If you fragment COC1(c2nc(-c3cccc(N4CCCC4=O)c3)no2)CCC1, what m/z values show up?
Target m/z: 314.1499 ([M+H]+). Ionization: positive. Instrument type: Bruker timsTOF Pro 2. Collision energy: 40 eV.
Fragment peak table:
mz        I
85.066    100
202.098   41
160.077   28
187.087   14
169.077   11
197.072   9
282.124   8
214.099   8
226.098   6
254.129   6
209.108   5
264.114   4
132.045   4
227.118   4
168.068   4
198.103   3
